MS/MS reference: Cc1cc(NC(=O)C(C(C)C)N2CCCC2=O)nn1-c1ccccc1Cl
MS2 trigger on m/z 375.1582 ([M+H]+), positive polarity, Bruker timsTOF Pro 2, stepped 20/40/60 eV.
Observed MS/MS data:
86.061=8%(C4H8NO+) 98.061=5%(C5H8NO+) 140.108=100%(C8H14NO+) 168.103=21%(C9H14NO2+) 208.065=2%(C10H11ClN3+) 329.154=6%(C18H22ClN4+) 357.149=10%(C19H22ClN4O+) 375.160=7%(C19H24ClN4O2+)
Collision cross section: 190.6
